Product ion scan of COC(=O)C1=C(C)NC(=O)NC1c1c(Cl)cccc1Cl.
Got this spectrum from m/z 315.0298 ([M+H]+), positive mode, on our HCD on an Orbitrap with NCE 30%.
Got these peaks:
198.9711/12|204.0209/50|212.0027/21|236.0473/27|239.9975/100|272.0240/37|315.0309/7
